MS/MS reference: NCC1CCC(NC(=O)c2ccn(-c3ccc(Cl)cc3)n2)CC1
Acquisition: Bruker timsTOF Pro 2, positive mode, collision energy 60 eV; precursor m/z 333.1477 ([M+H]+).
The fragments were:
95.086/0.19 [C7H11+] 111.000/0.07 [C6H4Cl+] 114.034/0.09 115.042/0.07 141.046/0.16 142.053/1.00 [C9H6N2+] 150.011/0.09 205.017/0.79 [C10H6ClN2O+]
Collision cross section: 188.6
